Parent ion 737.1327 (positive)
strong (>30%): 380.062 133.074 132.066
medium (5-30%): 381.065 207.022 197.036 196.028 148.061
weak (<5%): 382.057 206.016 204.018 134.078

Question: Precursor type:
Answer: [2M+Na]+
Question: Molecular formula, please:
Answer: C15H17ClFN3O2S
Question: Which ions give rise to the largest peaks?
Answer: 133.074 C6H10N2Na+
Question: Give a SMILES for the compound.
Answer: CC(C)n1cnc(S(=O)(=O)N2CCCc3c(Cl)ccc(F)c32)c1
Question: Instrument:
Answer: Bruker timsTOF Pro 2
Question: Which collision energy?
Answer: 60 eV
Question: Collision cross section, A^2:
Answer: 258.8
